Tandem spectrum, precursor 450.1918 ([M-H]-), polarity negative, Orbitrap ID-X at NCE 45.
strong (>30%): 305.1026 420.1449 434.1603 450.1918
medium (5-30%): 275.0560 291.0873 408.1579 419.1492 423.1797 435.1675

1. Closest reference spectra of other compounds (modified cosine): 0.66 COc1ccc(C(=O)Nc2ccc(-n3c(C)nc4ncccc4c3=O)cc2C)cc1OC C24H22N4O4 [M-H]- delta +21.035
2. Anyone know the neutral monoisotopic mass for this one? 451.2008
3. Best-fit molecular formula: C27H25N5O2
4. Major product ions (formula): 435.1675 C26H21N5O2-, 434.1603 C26H20N5O2-, 423.1797 C26H23N4O2-, 420.1449 C25H18N5O2-, 419.1492 C26H19N4O2-, 408.1579 C25H20N4O2-, 305.1026 C17H13N4O2-, 291.0873 C16H11N4O2-
5. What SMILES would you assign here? COc1ccc2c(Nc3cc(NC(=O)c4cccc(C(C)(C)C#N)c4)ccc3C)ncnc2c1
